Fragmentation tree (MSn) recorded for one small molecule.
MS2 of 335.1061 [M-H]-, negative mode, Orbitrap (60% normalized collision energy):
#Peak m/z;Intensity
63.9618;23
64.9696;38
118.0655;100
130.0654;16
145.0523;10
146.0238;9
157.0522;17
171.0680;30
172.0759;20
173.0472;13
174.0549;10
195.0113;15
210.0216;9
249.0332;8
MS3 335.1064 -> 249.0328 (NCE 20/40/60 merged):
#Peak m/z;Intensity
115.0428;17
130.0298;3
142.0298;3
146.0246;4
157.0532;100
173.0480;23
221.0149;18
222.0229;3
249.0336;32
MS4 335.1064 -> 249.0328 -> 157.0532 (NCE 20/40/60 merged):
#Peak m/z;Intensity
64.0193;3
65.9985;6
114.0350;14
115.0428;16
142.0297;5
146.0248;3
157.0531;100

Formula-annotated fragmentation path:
C16H19N2O4S- -(C5H10O)-> C11H9N2O3S- -(CH2NO2S)-> C10H7NO-
FORMULA: C16H20N2O4S
SMILES: c1(C)onc(C)c1-c1ccc(S(=O)(=O)NCC2CCCO2)cc1
NAME: 4-(3,5-DIMETHYL-1,2-OXAZOL-4-YL)-N-[(OXOLAN-2-YL)METHYL]BENZENE-1-SULFONAMIDE
